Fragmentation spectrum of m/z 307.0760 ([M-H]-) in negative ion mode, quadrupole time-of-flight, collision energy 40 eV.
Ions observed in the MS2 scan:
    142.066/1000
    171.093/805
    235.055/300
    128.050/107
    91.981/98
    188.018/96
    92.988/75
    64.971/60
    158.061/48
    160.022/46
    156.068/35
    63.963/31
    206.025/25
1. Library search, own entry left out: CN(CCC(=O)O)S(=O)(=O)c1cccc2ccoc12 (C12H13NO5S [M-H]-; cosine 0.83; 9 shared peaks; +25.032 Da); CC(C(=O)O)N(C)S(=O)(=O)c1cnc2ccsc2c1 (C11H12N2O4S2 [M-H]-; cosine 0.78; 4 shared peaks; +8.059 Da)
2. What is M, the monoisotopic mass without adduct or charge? 308.0831
3. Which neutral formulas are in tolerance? C14H16N2O4S (+0.6 ppm), C15H17FN2S2 (+5.1 ppm), C8H18F2N2O6S (-6.8 ppm); 64 CHNOPSFCl formulas within 10 ppm
4. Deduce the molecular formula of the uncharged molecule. C14H16N2O4S
5. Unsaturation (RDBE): 8
6. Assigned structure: Cc1ccc2cccnc2c1S(=O)(=O)N(C)CCC(=O)O
